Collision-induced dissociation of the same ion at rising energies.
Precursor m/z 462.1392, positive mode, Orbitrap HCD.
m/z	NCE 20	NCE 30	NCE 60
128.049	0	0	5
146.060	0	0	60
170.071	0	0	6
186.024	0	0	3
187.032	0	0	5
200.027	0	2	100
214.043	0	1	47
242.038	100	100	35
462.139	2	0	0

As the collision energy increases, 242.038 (C12H8N3OS+) gives way to 200.027 (C10H6N3S+) as the dominant ion.
- So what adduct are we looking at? [M+H]+
- Main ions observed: 242.038 C12H8N3OS+; 214.043 C11H8N3S+; 200.027 C10H6N3S+; 146.060 C9H8NO+
- Suggest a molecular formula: C24H20FN5O2S
- Elucidated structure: O=C(CSc1nnc2ccc3ccccc3n12)N1CCC(c2noc3ccc(F)cc23)CC1
